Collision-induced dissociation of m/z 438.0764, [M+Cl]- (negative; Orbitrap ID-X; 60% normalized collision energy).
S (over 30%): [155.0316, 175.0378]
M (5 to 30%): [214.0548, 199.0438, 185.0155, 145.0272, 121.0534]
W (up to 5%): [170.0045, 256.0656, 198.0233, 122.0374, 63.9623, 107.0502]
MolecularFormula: C18H20F3NO4S. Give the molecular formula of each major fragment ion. 214.0548 C9H12NO3S-; 175.0378 C8H6F3O-; 155.0316 C8H5F2O-. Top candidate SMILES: CCOc1ccc(S(=O)(=O)NCC(O)c2ccc(C(F)(F)F)cc2)cc1C.
